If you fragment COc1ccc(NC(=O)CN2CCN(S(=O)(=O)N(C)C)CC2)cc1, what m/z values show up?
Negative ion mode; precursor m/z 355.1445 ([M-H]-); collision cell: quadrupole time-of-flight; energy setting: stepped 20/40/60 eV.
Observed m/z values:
High (> 30 %): [134.025 [C7H4NO2-]	232.110 [C12H14N3O2-]	310.086 [C13H16N3O4S-]	355.145 [C15H23N4O4S-]]
Mid (5–30 %): [106.030 [C6H4NO-]	107.038	125.072 [C6H9N2O-]	217.086]
CCS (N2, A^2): 183.5
